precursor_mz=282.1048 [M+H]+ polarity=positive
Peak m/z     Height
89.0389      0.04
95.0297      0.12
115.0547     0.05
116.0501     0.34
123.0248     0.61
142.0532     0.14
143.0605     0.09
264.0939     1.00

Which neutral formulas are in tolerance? C5H15ClF3N7O (-1.2 ppm), C15H17ClFNO (-2.7 ppm), C16H12FN3O (+3.9 ppm), C16H15N3S (-4.1 ppm); 25 CHNOPSFCl formulas within 10 ppm. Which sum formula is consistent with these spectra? C16H12FN3O. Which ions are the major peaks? 264.0939 C16H11FN3+, 123.0248 C7H4FO+, 95.0297 C6H4F+. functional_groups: amide, benzene ring, pyrazole, aryl fluoride. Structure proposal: O=C(Nc1ccn(-c2ccccc2)n1)c1ccccc1F. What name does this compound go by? 2-fluoro-N-(1-phenyl-1H-pyrazol-3-yl)benzamide. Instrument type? Bruker timsTOF Pro 2. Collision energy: 40 eV. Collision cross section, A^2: 162.8.
